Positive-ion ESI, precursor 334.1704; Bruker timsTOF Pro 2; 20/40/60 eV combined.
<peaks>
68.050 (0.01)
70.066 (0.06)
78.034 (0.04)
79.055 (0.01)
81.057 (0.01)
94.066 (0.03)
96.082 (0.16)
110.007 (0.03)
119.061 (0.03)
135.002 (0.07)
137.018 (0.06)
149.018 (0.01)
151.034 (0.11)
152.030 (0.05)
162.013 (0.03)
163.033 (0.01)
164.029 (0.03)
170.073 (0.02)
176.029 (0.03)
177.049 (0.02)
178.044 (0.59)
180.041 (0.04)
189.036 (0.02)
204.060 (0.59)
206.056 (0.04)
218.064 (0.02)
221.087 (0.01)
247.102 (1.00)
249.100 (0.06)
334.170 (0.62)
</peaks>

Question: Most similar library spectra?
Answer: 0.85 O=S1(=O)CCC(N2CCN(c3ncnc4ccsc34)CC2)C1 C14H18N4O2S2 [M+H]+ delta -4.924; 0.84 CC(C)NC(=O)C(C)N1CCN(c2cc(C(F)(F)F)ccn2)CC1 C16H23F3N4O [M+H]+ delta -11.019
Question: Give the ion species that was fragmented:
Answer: [M+H]+
Question: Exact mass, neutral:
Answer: 333.1623
Question: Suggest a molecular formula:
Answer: C16H23N5OS
Question: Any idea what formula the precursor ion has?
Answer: C16H24N5OS+
Question: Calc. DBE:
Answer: 8
Question: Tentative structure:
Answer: CC(C)NC(=O)C(C)N1CCN(c2nc3cccnc3s2)CC1
Question: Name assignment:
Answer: N-(propan-2-yl)-2-(4-{[1,3]thiazolo[5,4-b]pyridin-2-yl}piperazin-1-yl)propanamide
